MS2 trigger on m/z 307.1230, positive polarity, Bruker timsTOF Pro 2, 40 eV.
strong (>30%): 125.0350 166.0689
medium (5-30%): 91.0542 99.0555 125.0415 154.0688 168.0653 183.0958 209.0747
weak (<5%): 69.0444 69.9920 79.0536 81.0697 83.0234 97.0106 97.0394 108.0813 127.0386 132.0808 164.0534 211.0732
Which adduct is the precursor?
[M+H]+
State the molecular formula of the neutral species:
C14H18N4O2S
Top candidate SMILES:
c1(C)cc(NC(=O)NCC2CCCc3sc(C)nc32)no1
